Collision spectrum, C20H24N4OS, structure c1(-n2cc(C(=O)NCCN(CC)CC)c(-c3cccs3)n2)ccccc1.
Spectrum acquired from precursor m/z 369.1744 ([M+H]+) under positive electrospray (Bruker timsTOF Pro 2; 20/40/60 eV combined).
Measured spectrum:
77.039 86
104.050 120
116.050 59
122.006 71
143.061 48
150.001 52
197.042 77
252.059 635
253.046 580
296.086 999
298.083 69
369.175 622
Ion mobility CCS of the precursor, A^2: 195.6
